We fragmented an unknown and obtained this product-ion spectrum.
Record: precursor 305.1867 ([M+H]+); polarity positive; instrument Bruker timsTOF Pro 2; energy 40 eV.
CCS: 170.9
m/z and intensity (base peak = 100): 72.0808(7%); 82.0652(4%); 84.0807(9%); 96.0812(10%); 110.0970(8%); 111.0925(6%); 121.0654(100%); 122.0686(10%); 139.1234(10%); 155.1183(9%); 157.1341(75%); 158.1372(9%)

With [M+H]+ as the ion type, we get M = 305.1867 - 1.0073 = 304.1794.
Mass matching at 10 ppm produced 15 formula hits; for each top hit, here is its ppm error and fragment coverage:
C10H24N8OS +0.1 ppm, 90%
C17H24N2O3 +2.4 ppm, 94%
C11H25N6O2P +5.8 ppm, 90%
Fragments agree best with C17H24N2O3, which has 7 rings plus double bonds and a +2.4 ppm error.
MS2 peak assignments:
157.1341 C8H17N2O+, loss of C9H8O2
155.1183 C8H15N2O+, loss of C9H10O2
139.1234 C8H15N2+, loss of C9H10O3
121.0654 C8H9O+, loss of C9H16N2O2; methoxybenzyl
111.0925 C6H11N2+, loss of C11H14O3
110.0970 C7H12N+, loss of C10H13NO3
96.0812 C6H10N+, loss of C11H15NO3
84.0807 C5H10N+, loss of C12H15NO3
72.0808 C4H10N+, loss of C13H15NO3
Substructures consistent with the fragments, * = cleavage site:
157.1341 *N1CC2CCCN2CC1CO
155.1183 *N1CC2CCCN2CC1CO
139.1234 *CC1CN2CCCC2CN1*
121.0654 *Cc1ccc(OC)cc1
These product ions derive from COc1ccc(CC(=O)N2CC3CCCN3CC2CO)cc1, molecular formula C17H24N2O3.
